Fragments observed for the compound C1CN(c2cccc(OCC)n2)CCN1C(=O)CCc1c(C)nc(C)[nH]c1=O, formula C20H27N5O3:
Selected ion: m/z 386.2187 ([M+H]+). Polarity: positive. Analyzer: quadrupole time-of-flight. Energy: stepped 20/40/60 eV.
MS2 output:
96.045 <82>  110.061 <39>  133.077 <32>  137.072 <999>  151.087 <491>  165.103 <73>  179.082 <923>  180.113 <29>  208.145 <710>  386.219 <210>
CCS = 189.4
